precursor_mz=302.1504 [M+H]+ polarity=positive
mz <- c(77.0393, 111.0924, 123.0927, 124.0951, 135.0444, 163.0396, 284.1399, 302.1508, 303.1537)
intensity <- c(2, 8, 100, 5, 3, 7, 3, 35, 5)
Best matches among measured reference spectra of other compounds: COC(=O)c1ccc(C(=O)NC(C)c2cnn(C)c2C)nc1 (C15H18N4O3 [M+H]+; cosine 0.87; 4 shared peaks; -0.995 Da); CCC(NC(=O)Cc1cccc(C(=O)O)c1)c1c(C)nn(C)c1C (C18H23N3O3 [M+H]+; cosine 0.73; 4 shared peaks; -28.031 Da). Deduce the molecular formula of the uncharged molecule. C16H19N3O3. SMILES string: C(=O)(O)c1cc(C(=O)NCc2c(C)nn(C)c2C)ccc1C. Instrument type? Bruker timsTOF Pro 2. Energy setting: 20/40/60 eV combined. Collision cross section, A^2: 179.2.
